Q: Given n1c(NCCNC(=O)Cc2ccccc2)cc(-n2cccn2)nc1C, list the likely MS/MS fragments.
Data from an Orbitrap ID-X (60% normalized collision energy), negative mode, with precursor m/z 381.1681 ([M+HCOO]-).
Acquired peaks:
217.1198 : 1.00
200.0932 : 0.02
190.1090 : 0.07
188.0934 : 0.02
174.0778 : 0.11
161.0825 : 0.18
160.0621 : 0.02
91.0547 : 0.04
67.0296 : 0.02
44.9977 : 0.53
41.9980 : 0.09
